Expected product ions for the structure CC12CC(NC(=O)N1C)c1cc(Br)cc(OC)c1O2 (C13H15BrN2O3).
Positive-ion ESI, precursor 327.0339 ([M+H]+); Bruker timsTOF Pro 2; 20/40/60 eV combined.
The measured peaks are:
| m/z | rel. int. | ion |
|---|---|---|
| 77.0385 | 3 | C6H5+ |
| 103.0542 | 17 |  |
| 131.0495 | 7 |  |
| 159.0445 | 2 |  |
| 174.0680 | 4 | C11H10O2+ |
| 209.9682 | 31 | C9H7BrO+ |
| 237.9627 | 28 | C10H7BrO2+ |
| 252.9866 | 100 | C11H10BrO2+ |
| 284.0284 | 2 | C12H15BrNO2+ |
| 327.0345 | 20 | C13H16BrN2O3+ |
